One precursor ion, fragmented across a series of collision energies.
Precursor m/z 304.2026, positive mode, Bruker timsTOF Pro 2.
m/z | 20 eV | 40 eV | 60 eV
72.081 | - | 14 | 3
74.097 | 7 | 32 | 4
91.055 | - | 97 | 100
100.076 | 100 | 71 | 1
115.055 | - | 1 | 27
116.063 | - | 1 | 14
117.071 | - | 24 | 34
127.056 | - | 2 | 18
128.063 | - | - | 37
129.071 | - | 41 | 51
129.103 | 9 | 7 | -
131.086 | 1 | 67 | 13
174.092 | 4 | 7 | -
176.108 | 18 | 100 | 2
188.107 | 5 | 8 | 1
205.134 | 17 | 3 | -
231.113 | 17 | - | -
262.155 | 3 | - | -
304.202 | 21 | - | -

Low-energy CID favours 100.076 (C5H10NO+), whereas high-energy CID favours 91.055 (C7H7+).
{"adduct": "[M+H]+", "fragments": "231.113 C13H15N2O2+, 205.134 C12H17N2O+, 176.108 C11H14NO+, 131.086 C10H11+, 129.071 C10H9+, 128.063 C10H8+, 127.056 C10H7+, 117.071 C9H9+", "formula": "C17H25N3O2", "smiles": "CC(C)N(C)C(=O)NCC1CC(=O)N(C)C1c1ccccc1", "name": "3-methyl-1-[(1-methyl-5-oxo-2-phenylpyrrolidin-3-yl)methyl]-3-(propan-2-yl)urea"}
